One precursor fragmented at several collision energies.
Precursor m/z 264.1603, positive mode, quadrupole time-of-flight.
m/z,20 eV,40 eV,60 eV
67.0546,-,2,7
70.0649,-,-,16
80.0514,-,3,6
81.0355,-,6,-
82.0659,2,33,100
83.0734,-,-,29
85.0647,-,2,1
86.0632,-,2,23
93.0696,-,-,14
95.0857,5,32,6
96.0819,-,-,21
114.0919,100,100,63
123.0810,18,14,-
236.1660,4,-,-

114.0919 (C6H12NO+) rules the low-energy spectrum, and 82.0659 (C5H8N+) rules the high-energy one.
adduct	[M+H-NH3]+
fragments	123.0810 C8H11O+; 114.0919 C6H12NO+; 96.0819 C6H10N+; 95.0857 C7H11+; 93.0696 C7H9+; 83.0734 C5H9N+; 82.0659 C5H8N+; 70.0649 C4H8N+
formula	C15H24N2O3
smiles	COCC1(C(N)=O)CCCN1C(=O)CC1=CCCCC1
